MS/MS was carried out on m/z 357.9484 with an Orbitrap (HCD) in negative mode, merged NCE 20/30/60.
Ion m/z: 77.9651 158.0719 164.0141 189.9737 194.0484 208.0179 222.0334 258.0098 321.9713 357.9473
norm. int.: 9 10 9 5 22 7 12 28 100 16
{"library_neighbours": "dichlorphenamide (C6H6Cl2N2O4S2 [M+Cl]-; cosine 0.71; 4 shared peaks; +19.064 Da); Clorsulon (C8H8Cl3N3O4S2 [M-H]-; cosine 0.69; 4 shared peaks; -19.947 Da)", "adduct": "[M-H]-", "candidate_formulas": "C8H14Cl2F2NO2PS2 (+2.2 ppm), C9H11Cl2N3O4S2 (-3.1 ppm), C9H2ClF4N3O6 (-3.2 ppm); 48 CHNOPSFCl formulas within 5 ppm", "formula": "C9H11Cl2N3O4S2", "fragments": "321.9713 C9H9ClN3O4S2-; 258.0098 C9H9ClN3O2S-; 222.0334 C9H8N3O2S-; 208.0179 C8H6N3O2S-; 77.9651 NO2S-", "neutral_losses": "ClH (hydrogen chloride) to 321.9713", "class": "Thiadiazines / Benzothiadiazines", "smiles": "CN1C(CCl)Nc2cc(Cl)c(S(N)(=O)=O)cc2S1(=O)=O", "name": "methyclothiazide"}
